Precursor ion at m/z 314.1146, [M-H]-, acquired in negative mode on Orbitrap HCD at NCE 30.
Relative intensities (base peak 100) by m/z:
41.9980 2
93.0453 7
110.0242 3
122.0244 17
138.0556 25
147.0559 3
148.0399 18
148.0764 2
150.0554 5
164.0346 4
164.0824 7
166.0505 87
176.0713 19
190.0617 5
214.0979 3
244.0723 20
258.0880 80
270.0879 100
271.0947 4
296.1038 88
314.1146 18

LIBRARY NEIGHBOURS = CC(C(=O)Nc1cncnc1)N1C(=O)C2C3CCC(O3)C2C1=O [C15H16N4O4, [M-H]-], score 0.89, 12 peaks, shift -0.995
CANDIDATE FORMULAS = C16H17N3O4 (-0.1 ppm), C11H18ClN7O2 (+2.6 ppm), C13H18FN3O5 (-3.7 ppm), C11H17F4N3O3 (+4.0 ppm), C12H24F2NO2PS (-4.7 ppm); 21 CHNOPSFCl formulas within 5 ppm
FORMULA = C16H17N3O4
SMILES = CC(C(=O)Nc1ccncc1)N1C(=O)C2C3CCC(O3)C2C1=O
